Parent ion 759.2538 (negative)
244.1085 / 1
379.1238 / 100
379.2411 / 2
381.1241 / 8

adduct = [2M-H]-
formula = C20H20N4O2S
instrument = Bruker timsTOF Pro 2
collision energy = 40 eV
ccs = 273.6
